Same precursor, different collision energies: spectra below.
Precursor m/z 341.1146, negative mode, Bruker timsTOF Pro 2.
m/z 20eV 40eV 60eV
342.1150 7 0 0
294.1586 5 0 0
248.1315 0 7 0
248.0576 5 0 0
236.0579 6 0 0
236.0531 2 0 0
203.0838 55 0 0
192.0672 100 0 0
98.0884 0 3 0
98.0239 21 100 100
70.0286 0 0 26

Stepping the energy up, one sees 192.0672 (C10H10NO3-) lose its lead to 98.0239 (C4H4NO2-).
{"adduct": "[M-H]-", "fragments": "203.0838 C11H11N2O2-, 192.0672 C10H10NO3-, 98.0239 C4H4NO2-, 70.0286 C3H4NO-", "formula": "C18H18N2O5", "smiles": "Cc1cc(CNC(=O)C2CC(=O)N(c3ccccc3)C2)oc1C(=O)O"}
